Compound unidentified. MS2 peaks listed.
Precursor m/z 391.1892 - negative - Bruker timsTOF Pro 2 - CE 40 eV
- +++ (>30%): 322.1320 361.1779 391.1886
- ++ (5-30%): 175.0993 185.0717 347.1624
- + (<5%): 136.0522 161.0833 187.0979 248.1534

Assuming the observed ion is [M-H]-, M is 391.1892 + 1.0073 = 392.1965 Da.
Tolerance 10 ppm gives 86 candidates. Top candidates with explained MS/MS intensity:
C21H24N6O2 +1.0 ppm, 100%
C18H25FN6O3 -1.9 ppm, 100%
C21H32N2OS2 +2.2 ppm, 95%
C19H29N4O3P -3.2 ppm, 100%
C20H29ClN4O2 -3.6 ppm, 100%
Rather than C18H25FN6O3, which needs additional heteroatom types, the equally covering C21H24N6O2 is selected (+1.0 ppm, RDBE 13).
Fragment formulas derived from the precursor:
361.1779 C20H21N6O-, loss of formaldehyde (CH2O)
347.1624 C19H19N6O-, loss of C2H4O
322.1320 C17H16N5O2-, loss of C4H7N
248.1534 C12H18N5O-, loss of C9H5NO
185.0717 C11H9N2O-, loss of C10H14N4O
175.0993 C9H11N4-, loss of C12H12N2O2
136.0522 C6H6N3O-, loss of C15H17N3O
Substructure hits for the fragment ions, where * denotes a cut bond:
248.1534 *N1CCN(c2cc(N3CCOCC3)ncn2)CC1
Compound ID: 6-{4-[6-(morpholin-4-yl)pyrimidin-4-yl]piperazine-1-carbonyl}-1H-indole; molecular formula C21H24N6O2; SMILES O=C(c1ccc2cc[nH]c2c1)N1CCN(c2cc(N3CCOCC3)ncn2)CC1
